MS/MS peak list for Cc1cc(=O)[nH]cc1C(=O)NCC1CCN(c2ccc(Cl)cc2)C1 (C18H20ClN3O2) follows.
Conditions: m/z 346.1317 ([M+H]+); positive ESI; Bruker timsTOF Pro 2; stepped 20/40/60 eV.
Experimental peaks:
ions <- data.frame(mz = c(80.050, 108.045, 118.029, 136.040, 140.026, 194.073, 211.100, 346.132),
  intensity = c(5, 5, 2, 100, 2, 16, 35, 42),
  ann = c("C5H6N+", "C6H6NO+", "C7H4NO+", "C7H6NO2+", "C7H7ClN+", "C11H13ClN+", "C11H16ClN2+", "C18H21ClN3O2+"))
